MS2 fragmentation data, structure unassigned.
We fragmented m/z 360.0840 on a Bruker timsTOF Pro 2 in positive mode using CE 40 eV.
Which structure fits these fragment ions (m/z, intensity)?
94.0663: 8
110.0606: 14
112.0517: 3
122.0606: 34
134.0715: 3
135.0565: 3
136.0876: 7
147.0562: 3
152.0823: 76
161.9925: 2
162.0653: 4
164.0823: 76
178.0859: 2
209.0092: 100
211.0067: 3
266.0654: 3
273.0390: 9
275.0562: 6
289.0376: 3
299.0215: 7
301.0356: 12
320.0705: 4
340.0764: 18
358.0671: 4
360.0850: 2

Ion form [M+H]+; neutral M computed as 360.0840 - 1.0073 = 359.0767.
Mass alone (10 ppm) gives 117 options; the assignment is C14H13ClF3N5O, error +1.8 ppm, RDBE 9.
Main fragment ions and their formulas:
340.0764 C14H13ClF2N5O+, loss of hydrogen fluoride (FH)
320.0705 C14H12ClFN5O+, loss of F2H2
209.0092 C7H5ClF3N2+, loss of C7H9N3O
164.0823 C8H10N3O+, loss of C6H4ClF3N2
162.0653 C8H8N3O+, loss of C6H6ClF3N2
152.0823 C7H10N3O+, loss of C7H4ClF3N2
Note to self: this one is Nc1nc(O)cc(C2CCN(c3ncc(C(F)(F)F)cc3Cl)C2)n1, C14H13ClF3N5O.
